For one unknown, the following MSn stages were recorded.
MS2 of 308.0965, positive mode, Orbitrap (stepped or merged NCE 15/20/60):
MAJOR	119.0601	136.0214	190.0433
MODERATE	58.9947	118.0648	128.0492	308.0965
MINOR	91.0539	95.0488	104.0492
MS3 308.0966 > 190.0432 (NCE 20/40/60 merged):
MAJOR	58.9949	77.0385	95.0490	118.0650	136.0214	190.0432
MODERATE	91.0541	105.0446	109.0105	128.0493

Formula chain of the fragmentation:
C16H14N5S+ -(C7H6N2)-> C9H8N3S+
What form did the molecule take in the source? [M+H]+. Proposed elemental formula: C16H13N5S. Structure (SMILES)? c1ccc(Nc2nnc(Cn3cnc4ccccc43)s2)cc1.
